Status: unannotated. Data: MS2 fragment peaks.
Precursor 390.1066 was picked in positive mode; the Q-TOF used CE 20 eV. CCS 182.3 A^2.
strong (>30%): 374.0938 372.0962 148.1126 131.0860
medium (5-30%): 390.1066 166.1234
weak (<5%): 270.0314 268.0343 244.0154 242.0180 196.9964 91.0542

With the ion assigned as [M+H]+, the free molecule has mass 390.1066 - 1.0073 = 389.0993.
The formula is C20H24BrNO2 (+0.7 ppm, RDBE 9).
Assigned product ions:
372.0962 C20H23BrNO+, loss of water (H2O)
242.0180 C10H13BrNO+, loss of C10H12O
166.1234 C10H16NO+, loss of C10H9BrO
148.1126 C10H14N+, loss of C10H11BrO2
131.0860 C10H11+, loss of C10H14BrNO2
91.0542 C7H7+, loss of C13H18BrNO2; benzyl/tropylium
Formula C20H24BrNO2 - structure Cc1cc(CCC(=O)NC(C)C(O)Cc2ccccc2)ccc1Br.
